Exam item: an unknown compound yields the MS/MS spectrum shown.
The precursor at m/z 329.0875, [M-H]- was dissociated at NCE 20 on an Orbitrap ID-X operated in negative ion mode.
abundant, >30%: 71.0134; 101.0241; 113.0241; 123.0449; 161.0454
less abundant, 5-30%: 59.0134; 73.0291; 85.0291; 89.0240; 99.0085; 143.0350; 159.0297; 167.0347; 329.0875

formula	C14H18O9
name	Phaseoloidin
smiles	O=C(O)Cc1cc(O)ccc1OC1OC(CO)C(O)C(O)C1O
reported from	Entada phaseoloides, Entada rheedei, Entada pursaetha
